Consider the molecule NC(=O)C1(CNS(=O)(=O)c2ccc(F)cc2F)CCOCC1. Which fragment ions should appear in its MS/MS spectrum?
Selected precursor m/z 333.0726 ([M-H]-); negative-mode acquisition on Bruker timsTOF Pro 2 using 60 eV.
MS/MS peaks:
**big peaks (30-100%)** 77.966 93.015 95.030 98.061 108.045 110.041 110.061 113.020 126.055 171.987 191.994
**mid-size peaks (5-30%)** 88.019 97.017 104.013 108.025 124.019 128.031 128.071 158.992 174.003
CCS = 169.8
